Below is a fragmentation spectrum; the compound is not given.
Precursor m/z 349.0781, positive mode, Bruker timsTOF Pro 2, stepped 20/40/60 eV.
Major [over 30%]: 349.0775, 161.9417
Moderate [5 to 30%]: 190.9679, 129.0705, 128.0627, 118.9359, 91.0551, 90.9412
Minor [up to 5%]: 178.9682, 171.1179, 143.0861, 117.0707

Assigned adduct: [M+H]+. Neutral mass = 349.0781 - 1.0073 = 348.0708 Da.
Taking C17H17ClN2O2S from the 117 candidates at 10 ppm (+2.6 ppm error, RDBE 10).
Fragment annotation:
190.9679 C5H4ClN2O2S+, loss of C12H14
171.1179 C13H15+, loss of C4H3ClN2O2S
161.9417 C4HClNO2S+, loss of C13H17N
129.0705 C10H9+, loss of C7H9ClN2O2S
128.0627 C10H8+, loss of C7H10ClN2O2S
118.9359 C3ClOS+, loss of C14H18N2O
91.0551 C7H7+, loss of C10H11ClN2O2S; benzyl/tropylium
Here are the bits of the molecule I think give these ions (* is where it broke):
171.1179 *CC(c1ccccc1)C1(C*)CCC1
161.9417 *C(=O)c1snc(O)c1Cl
91.0551 *C(*)c1ccccc1
What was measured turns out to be C1(c2ccccc2)CN(C(=O)c2snc(O)c2Cl)CC12CCC2, i.e. C17H17ClN2O2S.
